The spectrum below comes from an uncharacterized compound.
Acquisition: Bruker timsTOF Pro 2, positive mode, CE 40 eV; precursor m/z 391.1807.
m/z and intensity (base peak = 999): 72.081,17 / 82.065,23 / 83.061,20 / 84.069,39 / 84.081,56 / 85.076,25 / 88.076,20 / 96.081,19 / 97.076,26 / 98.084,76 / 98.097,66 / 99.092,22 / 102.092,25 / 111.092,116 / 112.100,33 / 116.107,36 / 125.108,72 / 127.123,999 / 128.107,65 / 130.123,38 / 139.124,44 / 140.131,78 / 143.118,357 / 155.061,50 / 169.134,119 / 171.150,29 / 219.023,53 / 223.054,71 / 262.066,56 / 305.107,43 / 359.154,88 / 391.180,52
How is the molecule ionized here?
[M+H]+
Observed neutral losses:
CH4O (methanol) to 359.154
Neutral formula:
C19H26N4O3S
Q: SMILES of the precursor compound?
CCC1CN(S(=O)(=O)c2cnc(-c3ccccc3)nc2)CCN1CCOC
